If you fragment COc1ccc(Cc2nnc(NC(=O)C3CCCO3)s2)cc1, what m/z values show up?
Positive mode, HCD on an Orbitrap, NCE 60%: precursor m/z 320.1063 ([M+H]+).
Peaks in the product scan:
Abundant: m/z 71.0487	114.0116	121.0643
Less abundant: m/z 41.0384	43.0540	58.9947	75.0007	222.0698
Low abundance: m/z 59.9900
